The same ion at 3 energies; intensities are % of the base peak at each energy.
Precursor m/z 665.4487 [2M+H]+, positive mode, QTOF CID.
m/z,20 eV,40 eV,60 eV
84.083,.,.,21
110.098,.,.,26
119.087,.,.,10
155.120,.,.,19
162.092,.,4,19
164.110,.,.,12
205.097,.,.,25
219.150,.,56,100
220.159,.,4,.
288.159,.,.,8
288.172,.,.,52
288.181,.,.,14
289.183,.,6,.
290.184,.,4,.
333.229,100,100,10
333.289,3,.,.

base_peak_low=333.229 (C18H29N4O2+); base_peak_high=219.150 (C13H19N2O+)
1. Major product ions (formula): 333.229 C18H29N4O2+; 288.172 C16H22N3O2+; 219.150 C13H19N2O+; 164.110 C10H14NO+; 162.092 C10H12NO+; 155.120 C8H15N2O+; 119.087 C9H11+; 110.098 C7H12N+
2. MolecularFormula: C18H28N4O2
3. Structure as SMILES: CN(C)C(=O)N1CCC(NC2CCCOC2c2ccncc2)CC1
